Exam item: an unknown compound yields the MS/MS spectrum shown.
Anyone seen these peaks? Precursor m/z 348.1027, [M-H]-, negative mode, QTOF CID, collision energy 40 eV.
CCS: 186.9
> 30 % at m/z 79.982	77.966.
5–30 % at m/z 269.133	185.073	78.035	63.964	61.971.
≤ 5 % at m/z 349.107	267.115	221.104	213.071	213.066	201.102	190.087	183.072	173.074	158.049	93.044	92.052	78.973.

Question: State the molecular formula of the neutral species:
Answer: C16H19N3O4S
Question: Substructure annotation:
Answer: amide, sulfonamide, pyridine, furan
Question: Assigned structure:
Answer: NS(=O)(=O)c1cc(C(=O)N2CCCCCC2c2ccncc2)co1
